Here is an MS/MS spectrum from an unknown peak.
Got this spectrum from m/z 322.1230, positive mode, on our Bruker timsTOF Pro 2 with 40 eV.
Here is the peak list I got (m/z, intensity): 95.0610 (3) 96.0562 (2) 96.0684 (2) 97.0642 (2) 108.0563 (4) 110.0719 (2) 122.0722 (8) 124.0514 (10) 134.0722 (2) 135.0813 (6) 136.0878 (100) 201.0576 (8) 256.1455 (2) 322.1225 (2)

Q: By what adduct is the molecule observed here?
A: [M+H]+
Q: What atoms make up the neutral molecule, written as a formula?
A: C15H19N3O3S
Q: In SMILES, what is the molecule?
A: Cc1ccc(OCc2nnc3n2CCS(=O)(=O)CC3)cc1C
Q: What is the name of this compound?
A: 3-[(3,4-dimethylphenoxy)methyl]-5H,6H,8H,9H-7lambda6-[1,2,4]triazolo[4,3-d][1,4]thiazepine-7,7-dione
